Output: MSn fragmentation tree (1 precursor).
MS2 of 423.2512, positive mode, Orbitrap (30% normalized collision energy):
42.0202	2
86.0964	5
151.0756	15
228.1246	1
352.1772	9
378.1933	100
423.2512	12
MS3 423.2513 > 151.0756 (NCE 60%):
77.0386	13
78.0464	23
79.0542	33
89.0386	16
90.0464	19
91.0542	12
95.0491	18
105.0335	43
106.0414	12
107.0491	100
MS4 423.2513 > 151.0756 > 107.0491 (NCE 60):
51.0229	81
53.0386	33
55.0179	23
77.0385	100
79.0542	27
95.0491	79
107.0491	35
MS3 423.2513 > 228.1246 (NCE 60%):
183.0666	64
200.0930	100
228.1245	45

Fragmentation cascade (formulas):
C23H31N6O2+ -(C14H20N6)-> C9H11O2+ -(C2H4O)-> C7H7O+
C23H31N6O2+ -(C11H17NO2)-> C12H14N5+
Ion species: [M+H]+
What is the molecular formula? C23H30N6O2
Connectivity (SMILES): COc1ccc(Cc2nc3c4c(C)c(C)n(CCCN(C)C)c4ncn3n2)cc1OC
